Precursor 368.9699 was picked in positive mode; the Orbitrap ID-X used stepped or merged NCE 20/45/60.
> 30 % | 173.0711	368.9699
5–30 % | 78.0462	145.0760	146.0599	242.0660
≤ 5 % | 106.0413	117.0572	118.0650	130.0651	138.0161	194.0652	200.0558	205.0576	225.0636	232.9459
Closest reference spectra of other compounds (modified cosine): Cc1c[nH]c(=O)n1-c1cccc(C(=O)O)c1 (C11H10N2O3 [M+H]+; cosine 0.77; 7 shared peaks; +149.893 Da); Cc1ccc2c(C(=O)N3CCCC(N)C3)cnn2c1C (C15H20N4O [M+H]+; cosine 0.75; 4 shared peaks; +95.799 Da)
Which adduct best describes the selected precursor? [M+H]+
Deduce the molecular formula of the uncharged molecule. C11H8F3IN2O
For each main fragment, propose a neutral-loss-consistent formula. 242.0660 C11H9F3N2O+, 173.0711 C10H9N2O+, 145.0760 C9H9N2+
Structural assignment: Cc1cc(I)ccc1-n1[nH]c(C(F)(F)F)cc1=O
